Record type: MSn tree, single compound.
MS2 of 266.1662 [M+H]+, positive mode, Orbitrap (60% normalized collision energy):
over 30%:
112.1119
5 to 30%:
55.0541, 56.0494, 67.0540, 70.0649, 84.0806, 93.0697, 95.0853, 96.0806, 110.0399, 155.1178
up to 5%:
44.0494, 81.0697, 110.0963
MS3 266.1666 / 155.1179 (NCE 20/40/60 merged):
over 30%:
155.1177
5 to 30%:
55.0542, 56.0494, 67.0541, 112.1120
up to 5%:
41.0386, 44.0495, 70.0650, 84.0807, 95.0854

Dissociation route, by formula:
C14H21FN3O+, minus C6H6FN gives C8H15N2O+
Question: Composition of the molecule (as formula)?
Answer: C14H20FN3O
Question: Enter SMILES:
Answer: NCCC1CCN(C(=O)Nc2cccc(F)c2)CC1
